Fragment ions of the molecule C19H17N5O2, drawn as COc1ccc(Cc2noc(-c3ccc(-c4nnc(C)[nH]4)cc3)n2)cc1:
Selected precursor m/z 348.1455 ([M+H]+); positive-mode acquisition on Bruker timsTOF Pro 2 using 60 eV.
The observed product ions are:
mz = np.array([77.0399, 78.0473, 83.0252, 90.0348, 91.0538, 103.0550, 106.0422, 117.0457, 121.0657, 130.0656, 131.0617, 158.0722, 159.0793, 186.0672])
int = np.array([18, 14, 2, 14, 22, 4, 4, 14, 100, 2, 4, 28, 15, 2])
ann = ["C6H5+", "C6H6+", "C3H3N2O+", "", "C7H7+", "C8H7+", "", "C7H5N2+", "C8H9O+", "", "C8H7N2+", "C9H8N3+", "", ""]
